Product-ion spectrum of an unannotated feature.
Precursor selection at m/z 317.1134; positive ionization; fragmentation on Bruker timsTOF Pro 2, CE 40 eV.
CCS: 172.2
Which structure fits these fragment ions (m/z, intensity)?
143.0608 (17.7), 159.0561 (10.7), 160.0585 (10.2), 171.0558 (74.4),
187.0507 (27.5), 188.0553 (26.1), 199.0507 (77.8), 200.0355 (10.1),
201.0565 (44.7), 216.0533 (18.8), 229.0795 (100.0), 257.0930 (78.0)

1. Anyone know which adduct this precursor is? [M+H]+
2. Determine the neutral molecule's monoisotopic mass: 316.1059
3. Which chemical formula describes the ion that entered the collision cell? C16H17N2O5+
4. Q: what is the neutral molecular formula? C16H16N2O5
5. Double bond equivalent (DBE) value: 10
6. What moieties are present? ester, methoxy, benzene ring
7. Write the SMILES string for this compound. COC(=O)Cn1nc(-c2ccc3c(c2)OCCCO3)ccc1=O
